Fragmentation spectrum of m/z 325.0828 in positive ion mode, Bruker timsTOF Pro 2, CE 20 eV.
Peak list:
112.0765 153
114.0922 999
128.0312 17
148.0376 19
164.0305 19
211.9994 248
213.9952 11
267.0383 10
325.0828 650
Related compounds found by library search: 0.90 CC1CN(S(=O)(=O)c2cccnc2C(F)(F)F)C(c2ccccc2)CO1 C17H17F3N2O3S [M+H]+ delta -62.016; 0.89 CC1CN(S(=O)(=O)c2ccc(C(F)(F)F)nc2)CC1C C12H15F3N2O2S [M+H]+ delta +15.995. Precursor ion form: [M+H]+. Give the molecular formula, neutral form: C12H15F3N2O3S. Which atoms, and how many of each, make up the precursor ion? C12H16F3N2O3S+. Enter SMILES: CC1CN(S(=O)(=O)c2ccc(C(F)(F)F)nc2)C(C)CO1.
